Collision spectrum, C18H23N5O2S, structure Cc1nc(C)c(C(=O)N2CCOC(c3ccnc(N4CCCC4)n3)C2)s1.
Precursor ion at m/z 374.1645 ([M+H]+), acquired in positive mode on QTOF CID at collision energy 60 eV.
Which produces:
strong (>30%): 150.0665 [C7H8N3O+] 140.0167 [C6H6NOS+] 112.0219 [C5H6NS+]
medium (5-30%): 192.1135 [C10H14N3O+] 190.0978 [C10H12N3O+] 183.0591 [C8H11N2OS+] 178.0977 [C9H12N3O+] 122.0717 [C6H8N3+] 108.0560 [C5H6N3+] 70.9956
weak (<5%): 138.0665 [C6H8N3O+] 81.0452 [C4H5N2+]
Collision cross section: 191.1
